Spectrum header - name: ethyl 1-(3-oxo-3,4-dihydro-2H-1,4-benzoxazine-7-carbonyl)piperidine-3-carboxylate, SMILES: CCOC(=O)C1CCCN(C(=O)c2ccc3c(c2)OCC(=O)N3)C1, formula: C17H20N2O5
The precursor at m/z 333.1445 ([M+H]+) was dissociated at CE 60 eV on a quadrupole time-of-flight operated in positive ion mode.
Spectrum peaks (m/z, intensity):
148.040 (100, C8H6NO2+), 176.035 (81, C9H6NO3+), 106.029 (65, C6H4NO+), 92.050 (51, C6H6N+), 120.045 (31, C7H6NO+), 78.034 (24, C5H4N+), 65.039 (17, C5H5+), 105.034 (16, C7H5O+)
Collision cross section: 179.4
